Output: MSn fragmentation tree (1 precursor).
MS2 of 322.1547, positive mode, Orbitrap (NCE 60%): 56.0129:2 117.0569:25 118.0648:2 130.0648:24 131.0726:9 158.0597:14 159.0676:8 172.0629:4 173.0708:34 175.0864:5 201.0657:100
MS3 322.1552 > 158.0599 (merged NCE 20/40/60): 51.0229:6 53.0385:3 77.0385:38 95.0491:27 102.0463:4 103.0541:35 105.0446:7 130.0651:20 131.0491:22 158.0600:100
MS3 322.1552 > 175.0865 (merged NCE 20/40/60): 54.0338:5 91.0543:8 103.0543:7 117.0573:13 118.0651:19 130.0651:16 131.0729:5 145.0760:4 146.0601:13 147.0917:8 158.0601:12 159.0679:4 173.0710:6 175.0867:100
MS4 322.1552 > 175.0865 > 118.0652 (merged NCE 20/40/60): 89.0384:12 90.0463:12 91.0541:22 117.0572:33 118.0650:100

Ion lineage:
C19H20N3O2+ -(C9H12N2O)-> C10H8NO+
C19H20N3O2+ -(C9H9NO)-> C10H11N2O+ -(C2H3NO)-> C8H8N+
1. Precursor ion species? [M+H]+
2. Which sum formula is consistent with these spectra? C19H19N3O2
3. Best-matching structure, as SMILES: O=C(NCCc1ccccc1)NCc1ccc(-c2ccco2)nc1
